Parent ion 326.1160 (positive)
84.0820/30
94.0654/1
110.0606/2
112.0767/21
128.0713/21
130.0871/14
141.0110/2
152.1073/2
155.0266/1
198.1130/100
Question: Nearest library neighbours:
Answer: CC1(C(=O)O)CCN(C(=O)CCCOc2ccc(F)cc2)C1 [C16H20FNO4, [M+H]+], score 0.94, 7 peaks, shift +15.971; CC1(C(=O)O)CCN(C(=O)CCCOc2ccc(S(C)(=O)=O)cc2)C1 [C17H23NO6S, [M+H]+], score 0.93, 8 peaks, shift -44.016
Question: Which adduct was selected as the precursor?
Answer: [M+H]+
Question: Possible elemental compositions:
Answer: C9H19F4N3O3S (+1.2 ppm), C16H20ClNO4 (+2.0 ppm), C11H20FN3O5S (-6.3 ppm); 54 CHNOPSFCl formulas within 10 ppm
Question: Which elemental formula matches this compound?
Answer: C16H20ClNO4
Question: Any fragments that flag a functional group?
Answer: 84.0820 = tetrahydropyridinium (piperidine type)
Question: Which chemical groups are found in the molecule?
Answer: carboxylic acid, amide, benzene ring, piperidine, aryl chloride
Question: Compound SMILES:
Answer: O=C(O)C1CCCN(C(=O)CCCOc2ccccc2Cl)C1
Question: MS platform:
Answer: Bruker timsTOF Pro 2
Question: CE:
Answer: 40 eV
Question: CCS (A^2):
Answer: 172.5
